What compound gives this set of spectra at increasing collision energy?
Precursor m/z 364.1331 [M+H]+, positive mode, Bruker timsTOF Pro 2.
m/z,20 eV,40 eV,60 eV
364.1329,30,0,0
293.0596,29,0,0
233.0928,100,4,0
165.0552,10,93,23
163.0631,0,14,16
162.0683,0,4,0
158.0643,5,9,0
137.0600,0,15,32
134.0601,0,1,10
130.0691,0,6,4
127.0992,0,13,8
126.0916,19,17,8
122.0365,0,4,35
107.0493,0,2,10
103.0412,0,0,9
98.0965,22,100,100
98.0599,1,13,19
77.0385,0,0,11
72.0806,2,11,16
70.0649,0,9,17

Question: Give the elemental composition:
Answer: C17H21N3O4S
Question: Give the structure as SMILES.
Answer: COc1cc(OC)cc(-c2nnc(SC(C)C(=O)N3CCCC3)o2)c1
